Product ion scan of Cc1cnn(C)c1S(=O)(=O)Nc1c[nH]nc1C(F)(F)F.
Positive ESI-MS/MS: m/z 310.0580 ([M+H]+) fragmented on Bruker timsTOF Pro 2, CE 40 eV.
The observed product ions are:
strong (>30%): 97.0767 161.0388
medium (5-30%): 81.0451 95.0610 96.0689 151.0367
weak (<5%): 111.0563 112.0638 144.0360 150.0278
